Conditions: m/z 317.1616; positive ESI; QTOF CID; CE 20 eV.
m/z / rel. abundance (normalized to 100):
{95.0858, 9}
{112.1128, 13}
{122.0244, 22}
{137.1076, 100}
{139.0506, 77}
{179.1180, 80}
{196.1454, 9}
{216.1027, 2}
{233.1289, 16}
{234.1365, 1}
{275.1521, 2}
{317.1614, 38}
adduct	[M+H]+
formula	C16H20N4O3
groups	amide, phenol, pyridine
smiles	Cc1nc(C2(NC(=O)c3ccc(O)nc3)CCCCCC2)no1
